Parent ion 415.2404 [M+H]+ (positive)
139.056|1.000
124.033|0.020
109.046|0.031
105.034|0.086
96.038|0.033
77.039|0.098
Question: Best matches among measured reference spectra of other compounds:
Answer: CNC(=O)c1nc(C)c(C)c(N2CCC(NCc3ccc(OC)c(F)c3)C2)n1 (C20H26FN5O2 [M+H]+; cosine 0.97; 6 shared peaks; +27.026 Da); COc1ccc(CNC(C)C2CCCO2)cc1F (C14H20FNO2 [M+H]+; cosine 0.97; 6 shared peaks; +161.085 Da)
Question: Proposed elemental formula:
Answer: C24H31FN2O3
Question: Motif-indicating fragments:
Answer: 109.046 = fluorobenzyl, 77.039 = phenyl
Question: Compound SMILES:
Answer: c1(OC)ccc(CN2CCC(NC(=O)COc3ccc(C(C)C)cc3)CC2)cc1F
Question: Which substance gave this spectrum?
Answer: N-{1-[(3-fluoro-4-methoxyphenyl)methyl]piperidin-4-yl}-2-[4-(propan-2-yl)phenoxy]acetamide
Question: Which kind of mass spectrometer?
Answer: Bruker timsTOF Pro 2
Question: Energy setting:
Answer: 60 eV
Question: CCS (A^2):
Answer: 208.5
